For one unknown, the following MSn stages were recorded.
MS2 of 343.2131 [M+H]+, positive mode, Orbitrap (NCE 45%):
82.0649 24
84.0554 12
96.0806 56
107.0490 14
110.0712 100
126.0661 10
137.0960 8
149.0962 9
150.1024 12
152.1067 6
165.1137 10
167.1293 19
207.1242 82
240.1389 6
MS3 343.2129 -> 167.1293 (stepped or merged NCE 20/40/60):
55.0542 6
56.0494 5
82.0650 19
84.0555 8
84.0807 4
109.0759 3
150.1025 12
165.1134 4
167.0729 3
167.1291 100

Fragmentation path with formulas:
C19H27N4O2+ -(C11H12O2)-> C8H15N4+
FORMULA	C19H26N4O2
SMILES	CC(C)c1cccc(OCC(=O)N2CCC(c3nncn3C)CC2)c1
